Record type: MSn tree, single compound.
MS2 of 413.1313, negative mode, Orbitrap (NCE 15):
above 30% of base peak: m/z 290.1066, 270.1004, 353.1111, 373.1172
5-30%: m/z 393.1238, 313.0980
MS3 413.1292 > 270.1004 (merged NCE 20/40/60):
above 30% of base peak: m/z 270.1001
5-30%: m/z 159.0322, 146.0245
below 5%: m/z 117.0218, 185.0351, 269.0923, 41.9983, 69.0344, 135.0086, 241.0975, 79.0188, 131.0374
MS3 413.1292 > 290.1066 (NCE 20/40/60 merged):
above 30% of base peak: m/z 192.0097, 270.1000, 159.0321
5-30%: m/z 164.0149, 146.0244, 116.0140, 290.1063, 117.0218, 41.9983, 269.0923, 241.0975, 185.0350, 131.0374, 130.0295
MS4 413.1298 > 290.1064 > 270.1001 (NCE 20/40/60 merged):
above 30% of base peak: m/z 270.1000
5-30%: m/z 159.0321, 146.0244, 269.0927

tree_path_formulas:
C17H19F6N2O3- -(C2H4F5)-> C15H15FN2O3-
Q: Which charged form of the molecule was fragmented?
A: [M-H]-
Q: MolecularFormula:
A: C17H20F6N2O3
Q: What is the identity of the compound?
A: flecainide
Q: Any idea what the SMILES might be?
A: O=C(NCC1CCCCN1)c1cc(OCC(F)(F)F)ccc1OCC(F)(F)F
